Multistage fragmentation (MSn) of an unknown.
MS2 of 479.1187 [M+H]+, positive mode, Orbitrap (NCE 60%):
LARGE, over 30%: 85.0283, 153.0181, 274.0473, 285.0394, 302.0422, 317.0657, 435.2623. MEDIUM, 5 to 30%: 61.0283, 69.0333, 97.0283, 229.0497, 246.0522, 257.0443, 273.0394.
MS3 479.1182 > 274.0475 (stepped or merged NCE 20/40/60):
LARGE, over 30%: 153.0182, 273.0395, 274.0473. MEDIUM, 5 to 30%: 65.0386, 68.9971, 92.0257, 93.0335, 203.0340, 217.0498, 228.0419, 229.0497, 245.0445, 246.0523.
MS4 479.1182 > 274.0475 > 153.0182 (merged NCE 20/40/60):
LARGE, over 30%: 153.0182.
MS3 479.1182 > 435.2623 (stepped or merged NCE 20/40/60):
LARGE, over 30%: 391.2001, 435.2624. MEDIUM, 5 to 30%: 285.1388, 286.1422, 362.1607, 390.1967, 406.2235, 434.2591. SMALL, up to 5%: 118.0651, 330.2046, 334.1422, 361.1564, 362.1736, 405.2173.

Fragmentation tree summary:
C22H23O12+ -(C8H13O6)-> C14H10O6+
1. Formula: C22H22O12
2. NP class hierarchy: Shikimates and Phenylpropanoids > Flavonoids
3. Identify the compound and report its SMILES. COc1cc(-c2oc3cc(O)cc(O)c3c(=O)c2OC2OC(CO)C(O)C(O)C2O)ccc1O
4. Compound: Isorhamnetin 3-galactoside
